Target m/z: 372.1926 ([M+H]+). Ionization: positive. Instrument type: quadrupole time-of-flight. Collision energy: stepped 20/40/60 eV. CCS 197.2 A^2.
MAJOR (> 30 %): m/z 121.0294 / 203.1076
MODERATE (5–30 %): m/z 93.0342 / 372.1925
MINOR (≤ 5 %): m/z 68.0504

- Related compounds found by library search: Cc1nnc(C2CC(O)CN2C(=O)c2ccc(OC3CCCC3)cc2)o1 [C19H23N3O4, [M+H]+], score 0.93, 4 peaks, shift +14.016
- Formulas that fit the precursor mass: C20H25N3O4 (+2.2 ppm), C10H23F6N7O (-4.1 ppm), C10H29N9O2S2 (-8.7 ppm); 60 CHNOPSFCl formulas within 10 ppm
- Elemental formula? C20H25N3O4
- Best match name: (3R,5R)-1-[4-(cyclohexyloxy)benzoyl]-5-(5-methyl-1,3,4-oxadiazol-2-yl)pyrrolidin-3-ol
- Structure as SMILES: Cc1nnc(C2CC(O)CN2C(=O)c2ccc(OC3CCCCC3)cc2)o1
